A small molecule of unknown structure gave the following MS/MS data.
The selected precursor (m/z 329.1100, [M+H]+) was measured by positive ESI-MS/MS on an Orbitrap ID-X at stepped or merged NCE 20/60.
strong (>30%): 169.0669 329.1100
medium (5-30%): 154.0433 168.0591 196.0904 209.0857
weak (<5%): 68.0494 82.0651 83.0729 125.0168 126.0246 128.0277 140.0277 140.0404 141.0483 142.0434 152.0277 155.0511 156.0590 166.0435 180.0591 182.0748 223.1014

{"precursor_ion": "C13H21N4O2S2+", "formula": "C13H20N4O2S2", "groups": "aniline nitrogen; sulfonamide; thioether; pyrimidine", "name": "1-(cyclopropanesulfonyl)-4-[2-(methylsulfanyl)pyrimidin-4-yl]-1,4-diazepane", "smiles": "CSc1nccc(N2CCCN(S(=O)(=O)C3CC3)CC2)n1"}
